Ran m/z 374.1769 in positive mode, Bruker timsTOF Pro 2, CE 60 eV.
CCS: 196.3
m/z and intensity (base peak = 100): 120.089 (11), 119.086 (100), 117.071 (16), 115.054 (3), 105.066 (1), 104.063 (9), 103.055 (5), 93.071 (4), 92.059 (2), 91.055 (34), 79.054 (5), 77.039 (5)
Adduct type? [M+Na]+. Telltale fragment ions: 91.055 = benzyl/tropylium; 77.039 = phenyl. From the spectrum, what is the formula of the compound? C19H29NO3S. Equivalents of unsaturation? 6. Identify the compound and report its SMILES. Cc1ccc(C)c(CS(=O)(=O)C(C)C(=O)NC2CCC(C)CC2)c1.
